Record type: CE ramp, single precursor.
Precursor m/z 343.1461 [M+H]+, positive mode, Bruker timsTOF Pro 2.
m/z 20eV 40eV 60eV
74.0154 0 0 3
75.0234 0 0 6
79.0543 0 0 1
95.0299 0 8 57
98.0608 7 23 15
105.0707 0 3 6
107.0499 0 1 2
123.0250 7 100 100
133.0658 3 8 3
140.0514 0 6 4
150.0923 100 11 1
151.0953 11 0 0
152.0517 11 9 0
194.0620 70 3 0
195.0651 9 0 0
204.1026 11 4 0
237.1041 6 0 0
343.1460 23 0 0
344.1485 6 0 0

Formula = C19H19FN2O3
Smiles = O=C(NCCC(=O)N1CCOc2ccccc2C1)c1cccc(F)c1
